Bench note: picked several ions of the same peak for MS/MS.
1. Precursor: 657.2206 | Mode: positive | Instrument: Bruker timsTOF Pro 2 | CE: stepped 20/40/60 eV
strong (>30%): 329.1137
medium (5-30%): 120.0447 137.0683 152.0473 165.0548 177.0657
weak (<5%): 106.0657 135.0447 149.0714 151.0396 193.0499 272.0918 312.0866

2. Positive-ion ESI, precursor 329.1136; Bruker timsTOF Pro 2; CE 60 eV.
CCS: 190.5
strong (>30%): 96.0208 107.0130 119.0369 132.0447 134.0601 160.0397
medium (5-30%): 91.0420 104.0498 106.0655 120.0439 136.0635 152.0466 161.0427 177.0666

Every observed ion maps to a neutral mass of 328.1067 from 657.2206 as [2M+H]+, 328.1063 from 329.1136 as [M+H]+.
Formula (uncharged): C17H16N2O5. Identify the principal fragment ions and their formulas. from the [M+H]+ precursor, 160.0397 C9H6NO2+; 132.0447 C8H6NO+; 119.0369 C7H5NO+; 107.0130 C6H3O2+; 96.0208 C5H4O2+. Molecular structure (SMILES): NC(=O)c1ccc(NC(=O)COc2ccc3c(c2)OCCO3)cc1.
